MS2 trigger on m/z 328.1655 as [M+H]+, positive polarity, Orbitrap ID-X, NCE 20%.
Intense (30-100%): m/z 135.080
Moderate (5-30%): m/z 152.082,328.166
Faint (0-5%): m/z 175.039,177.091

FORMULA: C18H21N3O3
GROUPS: methoxy; benzene ring
SMILES: CCCc1nc(-c2noc(CC(C)c3ccccc3OC)n2)co1
